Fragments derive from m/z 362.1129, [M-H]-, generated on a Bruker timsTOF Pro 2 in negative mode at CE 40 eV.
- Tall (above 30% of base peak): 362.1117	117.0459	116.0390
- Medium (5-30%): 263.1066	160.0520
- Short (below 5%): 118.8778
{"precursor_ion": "C18H15F3N3O2-", "formula": "C18H16F3N3O2", "rdbe": "11", "groups": "amide, benzene ring, imidazole, trifluoromethyl", "smiles": "O=C(NCc1ccc(COCC(F)(F)F)cc1)c1ccc2[nH]cnc2c1"}
